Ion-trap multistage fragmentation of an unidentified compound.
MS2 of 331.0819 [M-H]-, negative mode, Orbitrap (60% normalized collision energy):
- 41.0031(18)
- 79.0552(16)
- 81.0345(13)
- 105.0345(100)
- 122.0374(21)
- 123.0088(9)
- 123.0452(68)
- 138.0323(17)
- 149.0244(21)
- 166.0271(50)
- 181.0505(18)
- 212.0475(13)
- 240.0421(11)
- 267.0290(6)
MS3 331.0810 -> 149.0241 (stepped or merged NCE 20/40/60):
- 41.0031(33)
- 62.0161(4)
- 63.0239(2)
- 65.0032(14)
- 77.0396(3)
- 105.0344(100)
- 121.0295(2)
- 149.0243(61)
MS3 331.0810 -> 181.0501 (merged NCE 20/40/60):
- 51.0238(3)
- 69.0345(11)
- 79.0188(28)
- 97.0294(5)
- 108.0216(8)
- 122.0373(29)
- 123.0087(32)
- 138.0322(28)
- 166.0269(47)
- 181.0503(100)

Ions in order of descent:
C17H15O7- -(C9H10O4)-> C8H5O3-
C17H15O7- -(C8H6O3)-> C9H9O4-
So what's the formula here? C17H16O7
Based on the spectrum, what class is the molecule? Benzene and substituted derivatives / Benzophenones
Natural-product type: Polyketides / Aromatic polyketides
Give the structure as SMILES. COC(=O)c1cc(OC)cc(O)c1C(=O)c1c(O)cc(C)cc1O
Title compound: Isosulochrin
Organism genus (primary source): Pestalotiopsis
